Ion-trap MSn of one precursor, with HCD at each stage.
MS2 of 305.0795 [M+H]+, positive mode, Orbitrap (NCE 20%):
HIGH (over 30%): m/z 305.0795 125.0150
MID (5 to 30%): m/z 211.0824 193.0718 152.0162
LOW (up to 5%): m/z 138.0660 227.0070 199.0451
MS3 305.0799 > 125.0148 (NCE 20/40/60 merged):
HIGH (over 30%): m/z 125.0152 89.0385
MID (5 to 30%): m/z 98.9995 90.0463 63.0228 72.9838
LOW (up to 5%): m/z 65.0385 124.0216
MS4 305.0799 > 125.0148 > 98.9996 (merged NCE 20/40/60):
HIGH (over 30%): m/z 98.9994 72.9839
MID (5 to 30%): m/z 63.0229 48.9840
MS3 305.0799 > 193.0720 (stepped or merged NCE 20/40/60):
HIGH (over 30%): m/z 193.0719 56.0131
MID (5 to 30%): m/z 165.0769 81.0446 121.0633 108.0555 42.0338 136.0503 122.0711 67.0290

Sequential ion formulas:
C14H14ClN4O2+ -(C7H8N4O2)-> C7H6Cl+ -(C2H2)-> C5H4Cl+
C14H14ClN4O2+ -(C6H5Cl)-> C8H9N4O2+
formula	C14H13ClN4O2
smiles	O=c1n(Cc2ccccc2Cl)c(=O)c2c(ncn2C)n1C
